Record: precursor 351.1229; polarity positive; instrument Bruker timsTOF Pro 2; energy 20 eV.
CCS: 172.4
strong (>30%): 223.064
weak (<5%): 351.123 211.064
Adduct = [M+H]+
Formula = C16H19ClN4O3
Fragments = 223.064 C11H12ClN2O+
Groups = lactam; methoxy; aniline nitrogen; benzene ring; aryl chloride
Smiles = COC(C)c1noc(CNc2cc(N3CCCC3=O)ccc2Cl)n1
Name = 1-[4-chloro-3-({[3-(1-methoxyethyl)-1,2,4-oxadiazol-5-yl]methyl}amino)phenyl]pyrrolidin-2-one
